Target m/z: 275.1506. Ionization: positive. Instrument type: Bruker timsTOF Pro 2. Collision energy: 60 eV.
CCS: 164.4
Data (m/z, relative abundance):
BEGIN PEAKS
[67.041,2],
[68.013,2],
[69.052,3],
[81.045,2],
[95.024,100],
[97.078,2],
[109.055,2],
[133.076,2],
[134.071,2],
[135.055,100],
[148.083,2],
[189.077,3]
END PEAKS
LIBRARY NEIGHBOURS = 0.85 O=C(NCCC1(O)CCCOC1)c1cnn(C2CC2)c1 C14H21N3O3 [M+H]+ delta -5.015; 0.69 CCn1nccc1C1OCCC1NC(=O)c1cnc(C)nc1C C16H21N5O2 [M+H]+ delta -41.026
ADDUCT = [M+H-CH3OH]+
CANDIDATE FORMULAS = C15H22N4O3 (+1.1 ppm), C13H27N2O4P (-4.3 ppm), C9H23N8O2P (+4.5 ppm), C15H22F4N2 (-7.8 ppm); 17 CHNOPSFCl formulas within 10 ppm
FORMULA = C15H22N4O3
FRAGMENTS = 135.055 C7H7N2O+, 95.024 C4H3N2O+
SMILES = CNC(=O)C1(COC)CCCN1C(=O)c1cnn(C2CC2)c1
NAME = 1-(1-cyclopropyl-1H-pyrazole-4-carbonyl)-2-(methoxymethyl)-N-methylpyrrolidine-2-carboxamide
